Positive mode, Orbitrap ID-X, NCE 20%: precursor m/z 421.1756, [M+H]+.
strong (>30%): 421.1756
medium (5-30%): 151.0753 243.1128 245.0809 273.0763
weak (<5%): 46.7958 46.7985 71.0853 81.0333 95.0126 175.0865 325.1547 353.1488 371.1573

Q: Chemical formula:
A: C24H24N2O5
Q: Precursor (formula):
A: C24H25N2O5+
Q: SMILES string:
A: COc1ccc(CC(=O)Nc2ccc3c(c2)CN(C(=O)c2ccco2)CC3)cc1OC
